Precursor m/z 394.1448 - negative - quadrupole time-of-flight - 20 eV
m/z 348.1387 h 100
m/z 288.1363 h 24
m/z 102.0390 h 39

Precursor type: [M+HCOO]-
Formula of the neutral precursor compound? C17H23N3O3S
Peak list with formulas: 348.1387 C17H22N3O3S-; 288.1363 C15H18N3O3-; 102.0390 C4H8NS-
Canonical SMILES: O=C(COc1ccccc1)N1CCC(NC(=O)N2CCSCC2)C1
